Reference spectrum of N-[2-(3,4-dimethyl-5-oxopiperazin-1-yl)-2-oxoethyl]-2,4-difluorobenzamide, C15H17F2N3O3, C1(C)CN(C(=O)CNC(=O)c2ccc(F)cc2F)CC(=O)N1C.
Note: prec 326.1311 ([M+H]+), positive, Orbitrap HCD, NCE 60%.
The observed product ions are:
strong (>30%): 141.0144
medium (5-30%): 58.0649 72.0805 129.1020
weak (<5%): 70.0648 100.0754 101.1071
